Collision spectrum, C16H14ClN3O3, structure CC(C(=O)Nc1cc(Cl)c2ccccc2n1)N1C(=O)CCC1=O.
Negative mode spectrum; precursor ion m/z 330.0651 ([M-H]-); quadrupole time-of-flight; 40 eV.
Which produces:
> 30 %:
177.0221 [C9H6ClN2-]; 98.0252 [C4H4NO2-]
5–30 %:
141.0460 [C9H5N2-]
≤ 5 %:
248.0594 [C12H11ClN3O-]; 231.0325 [C12H8ClN2O-]
Ion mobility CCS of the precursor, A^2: 175.6
